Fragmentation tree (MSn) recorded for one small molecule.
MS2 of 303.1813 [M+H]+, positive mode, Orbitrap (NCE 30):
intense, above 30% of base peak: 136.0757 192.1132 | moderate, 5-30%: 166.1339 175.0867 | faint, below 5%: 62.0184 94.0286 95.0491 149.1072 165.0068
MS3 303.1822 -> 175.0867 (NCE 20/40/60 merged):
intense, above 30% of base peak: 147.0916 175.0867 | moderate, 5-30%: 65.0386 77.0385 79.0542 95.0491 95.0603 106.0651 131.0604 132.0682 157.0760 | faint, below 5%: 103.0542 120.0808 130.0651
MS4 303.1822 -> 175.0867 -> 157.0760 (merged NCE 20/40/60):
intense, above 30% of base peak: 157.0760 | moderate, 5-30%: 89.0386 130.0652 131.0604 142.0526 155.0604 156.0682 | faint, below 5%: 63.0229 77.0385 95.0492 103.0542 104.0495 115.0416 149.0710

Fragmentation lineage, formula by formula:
C16H23N4O2+ -(C6H12N2O)-> C10H11N2O+ -(H2O)-> C10H9N2+
{"formula": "C16H22N4O2", "smiles": "Cc1cc(C2CCCN(C(=O)NCCc3ccco3)C2)n[nH]1"}
